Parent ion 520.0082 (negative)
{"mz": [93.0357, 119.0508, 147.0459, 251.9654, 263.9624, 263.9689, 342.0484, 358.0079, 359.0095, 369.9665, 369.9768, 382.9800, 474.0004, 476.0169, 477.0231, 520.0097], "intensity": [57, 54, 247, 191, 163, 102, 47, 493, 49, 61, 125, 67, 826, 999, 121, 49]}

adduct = [M+HCOO]-
formula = C21H18BrNO5S
neutral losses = CH2O2 (formic acid from the adduct) to 474.0004
groups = amide; sulfone; benzene ring; aryl bromide
smiles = O=C(c1cc2ccccc2oc1=O)N(Cc1cccc(Br)c1)C1CCS(=O)(=O)C1
instrument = Bruker timsTOF Pro 2
collision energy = stepped 20/40/60 eV
ccs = 208.3
